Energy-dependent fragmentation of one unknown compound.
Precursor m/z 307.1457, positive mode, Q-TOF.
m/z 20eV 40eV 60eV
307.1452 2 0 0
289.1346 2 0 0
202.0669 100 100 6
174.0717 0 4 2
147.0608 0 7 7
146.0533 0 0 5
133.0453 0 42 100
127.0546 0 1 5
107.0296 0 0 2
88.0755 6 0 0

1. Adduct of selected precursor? [M+H]+
2. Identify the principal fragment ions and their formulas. 202.0669 C12H9FNO+
3. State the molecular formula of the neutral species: C16H19FN2O3
4. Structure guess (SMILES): Cn1c(C(=O)NC(C)(CO)CO)ccc1-c1ccc(F)cc1
